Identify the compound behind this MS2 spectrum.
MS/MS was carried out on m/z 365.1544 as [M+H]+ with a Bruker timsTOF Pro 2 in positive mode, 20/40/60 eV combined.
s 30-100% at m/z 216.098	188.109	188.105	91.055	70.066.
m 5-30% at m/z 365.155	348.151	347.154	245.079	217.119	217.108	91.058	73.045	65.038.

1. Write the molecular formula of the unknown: C18H24N2O4S
2. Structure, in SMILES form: CN(C(=O)C1CCCN1C(=O)Cc1ccccc1)C1CCS(=O)(=O)C1
